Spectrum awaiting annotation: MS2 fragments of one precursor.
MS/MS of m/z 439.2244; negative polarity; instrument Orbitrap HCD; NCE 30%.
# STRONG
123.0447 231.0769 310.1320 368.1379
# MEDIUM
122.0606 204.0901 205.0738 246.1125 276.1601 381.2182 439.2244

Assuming [M-H]-, what neutral mass results? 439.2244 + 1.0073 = 440.2317 Da.
How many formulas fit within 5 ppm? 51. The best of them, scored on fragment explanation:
C25H32N2O5 +1.3 ppm, 100%
C23H34F2N2O2S +1.8 ppm, 100%
C21H36F3O4P +3.1 ppm, 89%
C20H33ClN6O3 +3.2 ppm, 100%
C19H33N6O4P +3.6 ppm, 100%
Tie-break: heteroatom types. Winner C25H32N2O5 (+1.3 ppm, RDBE 11); runner-up C20H33ClN6O3 needs more element kinds.
With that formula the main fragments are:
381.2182 C23H29N2O3-, loss of C2H2O2
368.1379 C20H20N2O5-, loss of C5H11
310.1320 C18H18N2O3-, loss of C7H13O2
246.1125 C14H16NO3-, loss of C11H15NO2
231.0769 C12H11N2O3-, loss of C13H20O2
204.0901 C11H12N2O2-, loss of C14H19O3
123.0447 C7H7O2-, loss of C18H24N2O3
122.0606 C7H8NO-, loss of C18H23NO4
Each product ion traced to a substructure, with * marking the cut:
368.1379 *N1C(=O)C(C)(C)COc2ccc(NC(=O)COc3cccc(OC)c3)cc21
231.0769 *C(=O)Nc1ccc2c(c1)N(*)C(=O)C(C)(C)CO2
204.0901 *Nc1ccc2c(c1)N(*)C(=O)C(C)(C)CO2
123.0447 *Oc1cccc(OC)c1
Candidate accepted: COc1cccc(OCC(=O)Nc2ccc3c(c2)N(CCC(C)C)C(=O)C(C)(C)CO3)c1, C25H32N2O5.
